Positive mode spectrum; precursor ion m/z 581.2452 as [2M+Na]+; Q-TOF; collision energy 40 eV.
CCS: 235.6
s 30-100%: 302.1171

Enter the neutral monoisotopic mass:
279.1271
Neutral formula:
C15H18FNO3
